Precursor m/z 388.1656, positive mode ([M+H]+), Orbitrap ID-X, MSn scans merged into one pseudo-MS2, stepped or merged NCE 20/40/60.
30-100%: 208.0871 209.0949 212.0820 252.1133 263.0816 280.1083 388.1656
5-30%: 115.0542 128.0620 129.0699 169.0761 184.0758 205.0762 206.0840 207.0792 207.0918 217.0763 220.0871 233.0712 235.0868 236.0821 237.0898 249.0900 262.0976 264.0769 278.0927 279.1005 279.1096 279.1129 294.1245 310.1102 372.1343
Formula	C23H21N3O3
Smiles	COc1cc2ncnc(Nc3ccc(Oc4ccccc4)cc3C)c2cc1OC
Name	APS-2-79
